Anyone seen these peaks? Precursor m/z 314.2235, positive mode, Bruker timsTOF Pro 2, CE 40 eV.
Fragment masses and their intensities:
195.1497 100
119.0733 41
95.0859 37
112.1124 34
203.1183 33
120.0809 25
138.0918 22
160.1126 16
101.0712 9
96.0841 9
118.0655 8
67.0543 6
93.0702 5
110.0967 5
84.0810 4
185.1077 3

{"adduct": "[M+H]+", "formula": "C19H27N3O", "smiles": "CC(CNC(=O)N1CCCC2(CC2)C1)N1CCc2ccccc21"}
